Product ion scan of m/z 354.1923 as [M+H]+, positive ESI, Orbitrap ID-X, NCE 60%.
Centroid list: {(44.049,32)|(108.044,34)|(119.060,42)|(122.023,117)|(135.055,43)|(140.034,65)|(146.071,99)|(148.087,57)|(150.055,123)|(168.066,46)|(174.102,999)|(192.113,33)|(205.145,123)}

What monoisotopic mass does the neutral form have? 353.1852. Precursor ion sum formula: C19H24N5O2+. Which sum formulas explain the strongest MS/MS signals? 205.145 C11H17N4+, 174.102 C10H12N3+, 150.055 C8H8NO2+, 146.071 C8H8N3+, 122.023 C6H4NO2+. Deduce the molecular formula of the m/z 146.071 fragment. C8H8N3+. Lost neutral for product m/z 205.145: C8H7NO2. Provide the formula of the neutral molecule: C19H23N5O2. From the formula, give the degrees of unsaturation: 11. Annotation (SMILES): CCOc1ncccc1C(=O)N(C)C1CN(c2cc3c(nn2)CCC3)C1.
